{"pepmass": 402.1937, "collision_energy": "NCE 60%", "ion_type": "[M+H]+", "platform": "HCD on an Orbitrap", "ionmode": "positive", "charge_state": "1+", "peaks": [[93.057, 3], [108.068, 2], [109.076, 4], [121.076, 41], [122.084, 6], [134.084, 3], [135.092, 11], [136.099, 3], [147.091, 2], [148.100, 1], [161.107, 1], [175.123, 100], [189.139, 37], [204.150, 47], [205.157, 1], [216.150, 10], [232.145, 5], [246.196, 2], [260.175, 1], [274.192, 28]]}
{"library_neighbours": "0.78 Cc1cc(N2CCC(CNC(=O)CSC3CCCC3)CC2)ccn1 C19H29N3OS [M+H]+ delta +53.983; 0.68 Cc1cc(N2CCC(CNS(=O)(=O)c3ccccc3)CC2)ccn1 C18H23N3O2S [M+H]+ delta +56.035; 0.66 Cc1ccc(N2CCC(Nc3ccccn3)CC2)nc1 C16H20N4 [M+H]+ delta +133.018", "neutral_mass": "401.1870", "formula": "C22H28ClN3O2", "smiles": "Cc1cc(N2CCC(CNC(=O)C(C)(C)Oc3ccc(Cl)cc3)CC2)ccn1"}
